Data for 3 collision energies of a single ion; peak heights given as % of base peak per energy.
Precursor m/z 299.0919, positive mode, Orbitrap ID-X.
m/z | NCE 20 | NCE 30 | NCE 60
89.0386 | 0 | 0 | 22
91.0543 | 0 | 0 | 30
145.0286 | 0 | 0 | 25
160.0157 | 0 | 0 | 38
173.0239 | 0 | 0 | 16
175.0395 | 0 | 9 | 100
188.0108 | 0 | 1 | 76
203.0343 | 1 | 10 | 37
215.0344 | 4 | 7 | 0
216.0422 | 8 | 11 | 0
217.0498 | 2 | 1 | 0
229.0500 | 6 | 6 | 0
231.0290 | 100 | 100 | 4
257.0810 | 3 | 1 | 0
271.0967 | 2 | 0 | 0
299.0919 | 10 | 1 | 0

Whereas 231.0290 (C12H7O5+) is the most intense fragment under gentle conditions, 175.0395 (C10H7O3+) prevails under harsh ones.
- What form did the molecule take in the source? [M+H-H2O]+
- For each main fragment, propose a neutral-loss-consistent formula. 231.0290 C12H7O5+; 216.0422 C12H8O4+; 203.0343 C11H7O4+; 188.0108 C10H4O4+; 175.0395 C10H7O3+; 173.0239 C10H5O3+
- Formula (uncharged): C17H16O6
- What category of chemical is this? Furanocoumarins
- Report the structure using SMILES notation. C=C(C)C(O)COc1c2ccoc2c(OC)c2oc(=O)ccc12
- Common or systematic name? Apaensin
- Reported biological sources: Angelica dahurica
